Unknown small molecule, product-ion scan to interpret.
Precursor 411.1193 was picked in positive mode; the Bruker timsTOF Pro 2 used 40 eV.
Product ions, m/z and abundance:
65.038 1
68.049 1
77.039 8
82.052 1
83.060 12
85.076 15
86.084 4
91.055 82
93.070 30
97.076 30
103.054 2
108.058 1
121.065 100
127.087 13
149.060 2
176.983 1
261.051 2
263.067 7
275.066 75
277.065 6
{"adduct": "[M+H]+", "formula": "C19H20F2N2O4S", "smiles": "Cc1cccc(OCC(=O)N2CCN(S(=O)(=O)c3ccc(F)c(F)c3)CC2)c1"}
